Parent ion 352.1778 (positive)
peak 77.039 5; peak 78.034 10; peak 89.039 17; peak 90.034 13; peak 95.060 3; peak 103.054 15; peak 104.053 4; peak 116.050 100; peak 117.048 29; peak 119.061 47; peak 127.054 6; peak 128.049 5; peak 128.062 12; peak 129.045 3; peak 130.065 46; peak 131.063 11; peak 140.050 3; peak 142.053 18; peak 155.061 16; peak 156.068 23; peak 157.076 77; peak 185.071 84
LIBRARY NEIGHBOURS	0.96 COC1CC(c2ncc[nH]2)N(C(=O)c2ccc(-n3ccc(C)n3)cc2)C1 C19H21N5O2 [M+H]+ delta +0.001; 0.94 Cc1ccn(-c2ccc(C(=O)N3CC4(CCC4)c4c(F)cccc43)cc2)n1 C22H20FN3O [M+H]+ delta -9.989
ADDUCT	[M+H]+
FORMULA	C19H21N5O2
PRECURSOR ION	C19H22N5O2+
DIAGNOSTIC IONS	77.039 = phenyl
SMILES	c1(C2CC(OC)CN2C(=O)c2ccc(-n3nccc3C)cc2)ncc[nH]1
INSTRUMENT	Bruker timsTOF Pro 2
COLLISION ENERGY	60 eV
CCS	191.9
